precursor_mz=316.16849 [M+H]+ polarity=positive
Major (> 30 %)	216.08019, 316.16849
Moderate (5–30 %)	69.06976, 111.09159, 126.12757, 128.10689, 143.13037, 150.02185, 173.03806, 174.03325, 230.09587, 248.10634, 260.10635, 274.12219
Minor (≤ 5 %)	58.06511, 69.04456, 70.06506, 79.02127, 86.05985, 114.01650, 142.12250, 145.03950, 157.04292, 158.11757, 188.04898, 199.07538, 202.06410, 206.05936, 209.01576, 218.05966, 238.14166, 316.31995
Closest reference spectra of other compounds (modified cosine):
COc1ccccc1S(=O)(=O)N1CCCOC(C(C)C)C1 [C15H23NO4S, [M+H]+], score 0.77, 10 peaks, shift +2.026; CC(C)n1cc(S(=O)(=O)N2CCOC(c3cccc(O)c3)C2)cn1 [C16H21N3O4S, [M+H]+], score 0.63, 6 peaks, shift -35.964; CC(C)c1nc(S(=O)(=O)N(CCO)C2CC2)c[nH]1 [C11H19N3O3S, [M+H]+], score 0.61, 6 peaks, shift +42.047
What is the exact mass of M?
315.1617
Elemental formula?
C14H25N3O3S
Formula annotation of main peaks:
216.08019 C8H14N3O2S+, 174.03325 C5H8N3O2S+, 173.03806 C6H9N2O2S+, 150.02185 C4H8NO3S+, 143.13037 C8H17NO+
2D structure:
CC(C)C1CN(S(=O)(=O)c2cnn(C(C)C)c2)CCCO1
Instrument:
Orbitrap ID-X
CE:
NCE 20%
